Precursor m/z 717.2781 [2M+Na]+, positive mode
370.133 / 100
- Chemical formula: C18H19F2N3O2
- Instrument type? Bruker timsTOF Pro 2
- Collision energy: 20/40/60 eV combined
- Collision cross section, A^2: 269.3
